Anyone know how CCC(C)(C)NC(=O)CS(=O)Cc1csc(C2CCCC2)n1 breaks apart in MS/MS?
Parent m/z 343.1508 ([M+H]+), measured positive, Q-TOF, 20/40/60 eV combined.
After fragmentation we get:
**DOMINANT** 166.0694 [C9H12NS+] / 167.0769 [C9H13NS+] / 325.1410 [C16H25N2OS2+]
**INTERMEDIATE** 70.9954 / 96.0815 [C6H10N+] / 168.0743 / 184.0799 / 327.1373 / 343.1517 [C16H27N2O2S2+]
**MINOR** 69.0703 [C5H9+] / 84.0811 [C5H10N+] / 90.0015 [C2H4NOS+] / 98.0067 [C4H4NS+] / 125.0301 [C6H7NS+] / 129.1028 / 134.0971 / 138.0380 [C7H8NS+] / 169.0734 / 255.0622 [C11H15N2OS2+]
CCS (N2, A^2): 181.2
